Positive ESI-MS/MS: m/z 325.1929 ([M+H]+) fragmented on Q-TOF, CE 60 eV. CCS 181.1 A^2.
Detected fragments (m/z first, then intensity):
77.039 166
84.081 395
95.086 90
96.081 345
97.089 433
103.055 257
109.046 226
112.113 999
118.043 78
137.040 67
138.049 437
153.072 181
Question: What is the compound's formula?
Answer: C17H25FN2O3
Question: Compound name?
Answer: N-[1-(4-fluoro-3-methoxyphenyl)ethyl]-2-(2-hydroxypropan-2-yl)pyrrolidine-1-carboxamide
Question: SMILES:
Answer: COc1cc(C(C)NC(=O)N2CCCC2C(C)(C)O)ccc1F
